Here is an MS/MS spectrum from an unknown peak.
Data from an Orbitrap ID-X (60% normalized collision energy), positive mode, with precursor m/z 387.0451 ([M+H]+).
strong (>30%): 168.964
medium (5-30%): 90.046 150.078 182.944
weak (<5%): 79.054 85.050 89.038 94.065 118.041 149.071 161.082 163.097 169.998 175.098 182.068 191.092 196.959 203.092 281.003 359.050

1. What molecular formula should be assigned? C17H15BrN4O2
2. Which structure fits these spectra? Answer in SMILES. O=C(Cn1c2c(c(=O)n3ncnc13)CCCC2)c1ccc(Br)cc1
3. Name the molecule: 4-[2-(4-bromophenyl)-2-oxoethyl]-5,6,7,8-tetrahydro[1,2,4]triazolo[5,1-b]quinazolin-9(4H)-one
